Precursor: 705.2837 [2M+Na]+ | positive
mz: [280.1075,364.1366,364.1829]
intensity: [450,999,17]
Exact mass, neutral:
341.1488
Empirical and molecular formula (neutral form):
C17H19N5O3
Which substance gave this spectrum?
2-{2-[4-methyl-3-(3-methyl-1,2,4-oxadiazol-5-yl)piperazin-1-yl]-2-oxoethoxy}benzonitrile
Canonical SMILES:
Cc1noc(C2CN(C(=O)COc3ccccc3C#N)CCN2C)n1
Instrument:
Bruker timsTOF Pro 2
Energy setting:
40 eV
